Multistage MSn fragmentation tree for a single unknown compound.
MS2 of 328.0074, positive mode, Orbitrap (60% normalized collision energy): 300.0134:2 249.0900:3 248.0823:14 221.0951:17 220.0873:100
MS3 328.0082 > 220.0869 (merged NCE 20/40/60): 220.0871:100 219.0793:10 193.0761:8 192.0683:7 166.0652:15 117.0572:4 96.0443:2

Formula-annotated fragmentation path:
C15H11BrN3O+ -(CHBrO)-> C14H10N3+
Precursor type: [M+H]+
Which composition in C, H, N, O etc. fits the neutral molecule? C15H10BrN3O
Chemical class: Organoheterocyclic compounds > Indoles and derivatives > Indoles
What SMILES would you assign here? O=C1Cc2c([nH]c3ccc(Br)cc23)-c2ncccc2N1
Known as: 1-Azakenpaullone
